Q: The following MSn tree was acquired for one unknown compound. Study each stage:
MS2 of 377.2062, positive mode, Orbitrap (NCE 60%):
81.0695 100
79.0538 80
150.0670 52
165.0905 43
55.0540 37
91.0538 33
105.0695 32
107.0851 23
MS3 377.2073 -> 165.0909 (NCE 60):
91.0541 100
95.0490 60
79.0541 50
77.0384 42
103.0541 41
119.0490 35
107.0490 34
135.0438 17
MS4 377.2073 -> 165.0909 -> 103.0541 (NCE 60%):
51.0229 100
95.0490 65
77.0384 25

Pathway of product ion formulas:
C20H29N2O5+ -(C10H16N2O3)-> C10H13O2+ -(C2H6O2)-> C8H7+
{"adduct": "[M+H]+", "formula": "C20H28N2O5", "smiles": "COc1ccc(CCNC(=O)C(=O)NC2CC3(COC(C)C3)C2)cc1OC"}
